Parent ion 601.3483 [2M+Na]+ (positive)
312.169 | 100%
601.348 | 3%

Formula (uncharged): C16H23N3O2. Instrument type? Bruker timsTOF Pro 2. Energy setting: 20 eV. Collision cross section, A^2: 248.4.
